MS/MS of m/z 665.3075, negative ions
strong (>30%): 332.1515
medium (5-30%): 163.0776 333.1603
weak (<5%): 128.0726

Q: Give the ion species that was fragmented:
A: [2M-H]-
Q: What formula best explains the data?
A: C18H23NO5
Q: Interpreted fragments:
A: 332.1515 C18H22NO5-; 163.0776 C10H11O2-
Q: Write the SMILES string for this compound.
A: CC1(C)Cc2cccc(OCC(=O)N3CCCC(C(=O)O)C3)c2O1
Q: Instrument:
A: Bruker timsTOF Pro 2
Q: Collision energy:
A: 40 eV
Q: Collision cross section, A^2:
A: 252.1
